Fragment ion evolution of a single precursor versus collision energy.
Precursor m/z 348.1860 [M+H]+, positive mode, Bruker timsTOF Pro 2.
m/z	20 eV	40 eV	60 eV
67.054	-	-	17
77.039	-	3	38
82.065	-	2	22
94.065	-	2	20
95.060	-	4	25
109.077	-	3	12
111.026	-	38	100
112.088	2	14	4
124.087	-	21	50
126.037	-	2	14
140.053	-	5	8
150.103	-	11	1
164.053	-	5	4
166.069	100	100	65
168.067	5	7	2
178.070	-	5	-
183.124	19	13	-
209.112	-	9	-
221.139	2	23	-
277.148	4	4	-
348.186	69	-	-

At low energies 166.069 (C9H12NS+) dominates the spectrum; 111.026 (C6H7S+) does so at high energies.
Formula: C17H25N5OS
Smiles: CCc1nc2c(s1)C(N(C)CC(=O)Nc1c(C)n[nH]c1C)CCC2
